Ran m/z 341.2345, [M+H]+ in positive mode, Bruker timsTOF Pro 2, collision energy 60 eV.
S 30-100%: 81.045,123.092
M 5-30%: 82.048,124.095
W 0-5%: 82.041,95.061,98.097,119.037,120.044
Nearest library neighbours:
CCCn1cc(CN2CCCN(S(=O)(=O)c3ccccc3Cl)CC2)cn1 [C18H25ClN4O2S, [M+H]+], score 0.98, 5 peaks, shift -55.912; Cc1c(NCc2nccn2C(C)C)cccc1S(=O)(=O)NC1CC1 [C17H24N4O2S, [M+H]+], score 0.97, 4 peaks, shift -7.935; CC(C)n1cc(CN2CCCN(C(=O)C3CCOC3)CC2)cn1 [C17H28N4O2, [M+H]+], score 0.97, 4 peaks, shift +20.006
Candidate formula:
C20H28N4O
What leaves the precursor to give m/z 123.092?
C13H18N2O
RDBE:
9
What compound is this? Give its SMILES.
c1(NCc2cnn(CCC)c2)ccc(C(=O)N2CCCCC2C)cc1
